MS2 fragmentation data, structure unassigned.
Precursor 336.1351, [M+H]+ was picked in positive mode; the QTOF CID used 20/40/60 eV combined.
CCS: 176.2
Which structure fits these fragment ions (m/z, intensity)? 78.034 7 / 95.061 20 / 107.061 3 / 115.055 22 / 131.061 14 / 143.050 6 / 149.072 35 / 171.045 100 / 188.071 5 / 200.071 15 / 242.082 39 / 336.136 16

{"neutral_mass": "335.1270", "precursor_ion": "C19H18N3O3+", "fragments": "242.082 C14H12NO3+, 171.045 C11H7O2+, 149.072 C8H9N2O+", "formula": "C19H17N3O3", "rdbe": "13", "groups": "amide, benzene ring, pyridine, furan", "name": "3-[(3-phenylfuran-2-yl)formamido]-N-(pyridin-2-yl)propanamide", "smiles": "O=C(CCNC(=O)c1occc1-c1ccccc1)Nc1ccccn1"}
